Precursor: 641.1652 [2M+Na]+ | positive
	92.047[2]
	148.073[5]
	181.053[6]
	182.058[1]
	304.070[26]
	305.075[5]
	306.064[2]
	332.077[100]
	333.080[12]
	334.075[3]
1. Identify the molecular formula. C10H14F3N5OS
2. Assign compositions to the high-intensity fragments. 148.073 C7H11NNaO+
3. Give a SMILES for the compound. n1nnc(SC(C)C(=O)N2CCCC2)n1CC(F)(F)F
4. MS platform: Bruker timsTOF Pro 2
5. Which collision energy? stepped 20/40/60 eV
6. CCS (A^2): 232.8
